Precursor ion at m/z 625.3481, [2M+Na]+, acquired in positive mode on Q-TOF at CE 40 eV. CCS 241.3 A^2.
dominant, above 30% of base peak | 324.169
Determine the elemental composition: C17H23N3O2
Can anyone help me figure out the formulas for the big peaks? 324.169 C17H23N3NaO2+
Report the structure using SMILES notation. CC(=O)Nc1cccc(CNC(=O)NCC2CC=CCC2)c1
Name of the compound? N-{3-[({[(cyclohex-3-en-1-yl)methyl]carbamoyl}amino)methyl]phenyl}acetamide
